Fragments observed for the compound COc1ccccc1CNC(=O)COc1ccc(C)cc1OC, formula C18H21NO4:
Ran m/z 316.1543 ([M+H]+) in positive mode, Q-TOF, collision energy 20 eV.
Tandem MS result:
208.097 (3) C11H14NO3+
151.076 (14) C9H11O2+
121.065 (100) C8H9O+
93.070 (3) C7H9+
91.055 (9) C7H7+
